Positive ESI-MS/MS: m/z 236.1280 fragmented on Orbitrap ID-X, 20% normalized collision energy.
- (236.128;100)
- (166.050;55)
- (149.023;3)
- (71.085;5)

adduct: [M+H]+
neutral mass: 235.1208
formula: C13H17NO3
rdbe: 6
name: 4-[(2,2-dimethylpropyl)carbamoyl]benzoic acid
smiles: CC(C)(C)CNC(=O)c1ccc(C(=O)O)cc1
